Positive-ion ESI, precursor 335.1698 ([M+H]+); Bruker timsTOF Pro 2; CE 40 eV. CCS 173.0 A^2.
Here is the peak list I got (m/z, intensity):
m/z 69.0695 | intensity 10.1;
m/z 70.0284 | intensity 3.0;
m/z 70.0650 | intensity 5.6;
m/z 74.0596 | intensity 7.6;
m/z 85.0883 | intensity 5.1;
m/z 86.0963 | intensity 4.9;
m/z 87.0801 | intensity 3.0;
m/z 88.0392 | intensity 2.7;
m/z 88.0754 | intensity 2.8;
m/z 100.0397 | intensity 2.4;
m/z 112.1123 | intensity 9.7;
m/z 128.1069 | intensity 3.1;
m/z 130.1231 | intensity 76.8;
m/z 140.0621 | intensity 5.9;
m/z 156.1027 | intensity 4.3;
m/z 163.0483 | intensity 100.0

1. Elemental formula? C14H21F3N4O2
2. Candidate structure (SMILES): CCC1(C)CN(C(=O)NCc2cn(C)nc2C(F)(F)F)CCO1
